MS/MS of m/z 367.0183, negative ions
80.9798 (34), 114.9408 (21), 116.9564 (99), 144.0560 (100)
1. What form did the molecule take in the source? [M+Cl]-
2. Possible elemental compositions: C9H14F2N2O7S (-0.2 ppm), C10H7F3N6O4 (+2.4 ppm), C15H13ClN4OS (-2.9 ppm); 50 CHNOPSFCl formulas within 5 ppm
3. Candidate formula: C15H13ClN4OS
4. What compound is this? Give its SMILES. O=C(NCCn1ccc(-c2ccncc2)n1)c1ccc(Cl)s1
5. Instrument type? Orbitrap ID-X
6. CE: NCE 60
